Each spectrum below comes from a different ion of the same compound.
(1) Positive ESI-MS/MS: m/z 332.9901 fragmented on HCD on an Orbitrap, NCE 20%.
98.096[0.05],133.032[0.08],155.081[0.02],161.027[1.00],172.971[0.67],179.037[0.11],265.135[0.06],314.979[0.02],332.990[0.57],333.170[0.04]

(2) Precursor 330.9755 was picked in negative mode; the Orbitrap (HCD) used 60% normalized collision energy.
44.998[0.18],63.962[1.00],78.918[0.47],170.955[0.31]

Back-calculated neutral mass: 331.9828 from 332.9901 as [M+H]+; 331.9828 from 330.9755 as [M-H]-.
1. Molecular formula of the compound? C11H13BrN2O3S
2. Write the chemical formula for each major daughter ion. from the [M+H]+ precursor, 172.971 C5H6BrN2+; 161.027 C6H9O3S+; 133.032 C5H9O2S+
3. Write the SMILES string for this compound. O=C(CC1CCS(=O)(=O)C1)Nc1ccc(Br)cn1
